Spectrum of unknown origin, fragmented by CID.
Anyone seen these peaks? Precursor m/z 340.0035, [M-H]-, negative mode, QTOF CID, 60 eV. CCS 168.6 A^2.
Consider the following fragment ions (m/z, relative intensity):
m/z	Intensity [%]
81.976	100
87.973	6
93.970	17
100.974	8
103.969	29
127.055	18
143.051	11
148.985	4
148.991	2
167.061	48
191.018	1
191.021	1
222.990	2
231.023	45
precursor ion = C13H8F2N3O2S2-
formula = C13H9F2N3O2S2
smiles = O=S(=O)(Nc1nnc(C(F)F)s1)c1cccc2ccccc12
